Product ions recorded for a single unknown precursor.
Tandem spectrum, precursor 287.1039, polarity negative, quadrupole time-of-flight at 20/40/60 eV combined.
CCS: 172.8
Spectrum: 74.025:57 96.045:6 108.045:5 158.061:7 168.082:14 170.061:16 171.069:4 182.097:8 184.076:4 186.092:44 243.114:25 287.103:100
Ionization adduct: [M-H]-. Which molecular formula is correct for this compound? C15H16N2O4. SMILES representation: Cc1nc(CCC(=O)NCC(=O)O)oc1-c1ccccc1.
